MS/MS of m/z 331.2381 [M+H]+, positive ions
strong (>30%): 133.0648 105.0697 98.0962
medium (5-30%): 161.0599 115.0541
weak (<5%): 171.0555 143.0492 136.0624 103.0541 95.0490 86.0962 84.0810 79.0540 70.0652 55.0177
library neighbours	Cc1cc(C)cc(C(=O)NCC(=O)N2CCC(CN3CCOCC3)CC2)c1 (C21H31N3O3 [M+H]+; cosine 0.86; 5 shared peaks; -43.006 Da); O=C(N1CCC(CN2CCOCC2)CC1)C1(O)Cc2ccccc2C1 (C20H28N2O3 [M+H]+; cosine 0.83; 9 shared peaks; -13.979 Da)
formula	C20H30N2O2
precursor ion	C20H31N2O2+
fragments	161.0599 C10H9O2+; 133.0648 C9H9O+; 115.0541 C9H7+; 105.0697 C8H9+; 103.0541 C8H7+; 98.0962 C6H12N+; 79.0540 C6H7+
smiles	N1(C(=O)C2CC2c2cccc(O)c2)CCC(CN(CC)CC)CC1
instrument	Orbitrap ID-X
collision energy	NCE 60
